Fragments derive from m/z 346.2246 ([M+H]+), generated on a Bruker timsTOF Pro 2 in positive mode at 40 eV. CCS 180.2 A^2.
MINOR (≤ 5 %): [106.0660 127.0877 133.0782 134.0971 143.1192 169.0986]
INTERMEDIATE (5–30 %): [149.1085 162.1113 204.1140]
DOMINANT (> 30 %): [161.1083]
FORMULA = C18H27N5O2
RDBE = 8
GROUPS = amide; aniline nitrogen; urea; pyridine; piperidine; pyrrolidine
SMILES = C(C)(=O)N1CCC(NC(=O)NCc2ccc(N3CCCC3)nc2)CC1
NAME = 3-(1-acetylpiperidin-4-yl)-1-{[6-(pyrrolidin-1-yl)pyridin-3-yl]methyl}urea
